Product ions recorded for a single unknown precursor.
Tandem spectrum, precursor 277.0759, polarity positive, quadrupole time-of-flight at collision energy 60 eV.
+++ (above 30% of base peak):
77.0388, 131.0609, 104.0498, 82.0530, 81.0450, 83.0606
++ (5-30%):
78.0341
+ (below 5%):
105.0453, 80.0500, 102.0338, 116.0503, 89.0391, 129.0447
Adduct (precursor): [M+H]+
Proposed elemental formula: C12H12N4O2S
SMILES: N#Cc1c(C)cccc1NS(=O)(=O)c1cnn(C)c1
